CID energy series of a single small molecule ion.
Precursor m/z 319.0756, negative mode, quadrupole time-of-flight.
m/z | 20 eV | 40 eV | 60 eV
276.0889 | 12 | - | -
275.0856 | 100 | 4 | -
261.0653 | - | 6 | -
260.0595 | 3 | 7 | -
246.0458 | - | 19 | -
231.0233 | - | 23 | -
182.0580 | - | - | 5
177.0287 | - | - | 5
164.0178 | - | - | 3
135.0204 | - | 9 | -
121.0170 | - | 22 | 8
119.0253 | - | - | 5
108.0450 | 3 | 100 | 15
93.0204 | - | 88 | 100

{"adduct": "[M-H]-", "fragments": "275.0856 C14H15N2O2S-; 246.0458 C12H10N2O2S-; 231.0233 C11H7N2O2S-; 121.0170 C6H3NO2-; 108.0450 C6H6NO-", "formula": "C15H16N2O4S", "smiles": "CCC(NC(=O)c1cc(OC)cc(C(=O)O)n1)c1cccs1"}
